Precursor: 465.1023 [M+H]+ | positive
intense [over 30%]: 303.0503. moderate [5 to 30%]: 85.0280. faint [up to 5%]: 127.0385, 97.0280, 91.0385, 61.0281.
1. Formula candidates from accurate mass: C21H20O12 (-1.0 ppm), C19H20ClF3N2O6 (-2.5 ppm), C12H25ClF3N2O9P (+2.6 ppm), C25H20O7S (+4.4 ppm); 208 CHNOPSFCl formulas within 5 ppm
2. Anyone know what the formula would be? C21H20O12
3. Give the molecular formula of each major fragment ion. 303.0503 C15H11O7+; 91.0385 C3H7O3+; 85.0280 C4H5O2+
4. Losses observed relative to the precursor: C6H10O5 (an anhydrohexose) to 303.0503
5. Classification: Flavonoids / Flavonoid glycosides
6. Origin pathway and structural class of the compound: Shikimates and Phenylpropanoids / Flavonoids / Flavonols
7. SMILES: c1(O)cc(O)c2c(=O)c(OC3OC(CO)C(O)C(O)C3O)c(-c3ccc(O)c(O)c3)oc2c1
8. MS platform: Orbitrap ID-X
9. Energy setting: NCE 15%
